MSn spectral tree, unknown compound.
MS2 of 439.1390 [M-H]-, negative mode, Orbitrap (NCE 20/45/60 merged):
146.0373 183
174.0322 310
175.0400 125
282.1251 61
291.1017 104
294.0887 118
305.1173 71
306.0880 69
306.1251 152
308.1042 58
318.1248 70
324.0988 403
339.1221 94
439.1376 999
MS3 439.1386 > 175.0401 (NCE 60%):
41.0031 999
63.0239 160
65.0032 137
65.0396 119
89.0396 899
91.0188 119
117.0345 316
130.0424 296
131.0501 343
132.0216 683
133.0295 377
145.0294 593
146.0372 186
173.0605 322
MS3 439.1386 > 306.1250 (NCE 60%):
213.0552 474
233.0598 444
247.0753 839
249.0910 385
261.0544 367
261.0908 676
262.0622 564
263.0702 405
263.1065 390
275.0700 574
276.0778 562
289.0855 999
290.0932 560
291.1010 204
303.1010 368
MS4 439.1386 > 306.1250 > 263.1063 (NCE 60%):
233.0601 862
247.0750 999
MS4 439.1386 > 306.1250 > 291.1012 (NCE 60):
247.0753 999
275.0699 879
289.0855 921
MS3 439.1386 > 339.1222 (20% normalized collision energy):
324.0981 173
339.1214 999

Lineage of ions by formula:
C24H23O8- -(C14H16O5)-> C10H7O3-
C24H23O8- -(C4H5O5)-> C20H18O3- -(C2H3O)-> C18H15O2-
C24H23O8- -(C4H5O5)-> C20H18O3- -(CH3)-> C19H15O3-
C24H23O8- -(C4H4O3)-> C20H19O5-
formula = C24H24O8
class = Depsides and depsidones
smiles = CC=C(C)c1cc(OC)c(C)c2c1Oc1c(CO)c(O)cc(C(C)=CC(=O)O)c1C(=O)O2
name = Auranticin A
reported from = Pycnidiophora aurantiaca
